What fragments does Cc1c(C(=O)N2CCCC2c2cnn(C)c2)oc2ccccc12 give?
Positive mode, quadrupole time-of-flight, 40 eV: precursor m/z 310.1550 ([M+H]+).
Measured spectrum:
103.054 (6, C8H7+), 135.092 (5, C8H11N2+), 159.045 (100, C10H7O2+)
Ion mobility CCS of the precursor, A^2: 250.4
